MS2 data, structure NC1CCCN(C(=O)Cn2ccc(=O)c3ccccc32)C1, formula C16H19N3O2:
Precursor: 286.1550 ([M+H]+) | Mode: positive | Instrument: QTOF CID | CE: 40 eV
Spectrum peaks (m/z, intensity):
strong (>30%): 84.0816 158.0605 186.0559
medium (5-30%): 82.0658 113.1076 130.0653 146.0602 286.1542
weak (<5%): 68.0497 70.0668 96.0821 99.0924 104.0494 117.0577 132.0450 141.1024
CCS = 232.9
